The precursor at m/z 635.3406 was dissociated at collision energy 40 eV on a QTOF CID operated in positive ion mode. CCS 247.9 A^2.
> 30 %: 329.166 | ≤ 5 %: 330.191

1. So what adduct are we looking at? [2M+Na]+
2. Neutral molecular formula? C14H24F2N2O3
3. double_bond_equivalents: 3
